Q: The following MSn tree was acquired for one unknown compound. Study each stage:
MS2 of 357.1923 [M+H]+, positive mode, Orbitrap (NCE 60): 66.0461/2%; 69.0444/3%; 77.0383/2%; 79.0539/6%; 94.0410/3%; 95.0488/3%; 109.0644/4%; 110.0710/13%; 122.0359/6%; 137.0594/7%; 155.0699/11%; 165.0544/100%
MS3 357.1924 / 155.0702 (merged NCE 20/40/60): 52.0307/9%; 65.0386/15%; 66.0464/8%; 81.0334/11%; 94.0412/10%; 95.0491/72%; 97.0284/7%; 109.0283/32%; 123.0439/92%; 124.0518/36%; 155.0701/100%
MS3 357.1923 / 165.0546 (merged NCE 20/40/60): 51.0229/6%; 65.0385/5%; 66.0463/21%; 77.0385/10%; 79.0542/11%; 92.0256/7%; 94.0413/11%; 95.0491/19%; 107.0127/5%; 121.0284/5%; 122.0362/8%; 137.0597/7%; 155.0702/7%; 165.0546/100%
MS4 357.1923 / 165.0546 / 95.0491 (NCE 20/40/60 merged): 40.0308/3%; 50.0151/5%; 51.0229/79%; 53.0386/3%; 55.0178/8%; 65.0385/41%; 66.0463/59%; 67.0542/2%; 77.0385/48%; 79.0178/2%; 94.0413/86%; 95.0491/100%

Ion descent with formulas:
C19H25N4O3+, minus C10H16N4 gives C9H9O3+, minus C3H2O2 gives C6H7O+
1. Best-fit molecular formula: C19H24N4O3
2. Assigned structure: O=C(c1ccc(OC)c(OC)c1)N1CCC(Nc2ccnc(C)n2)CC1
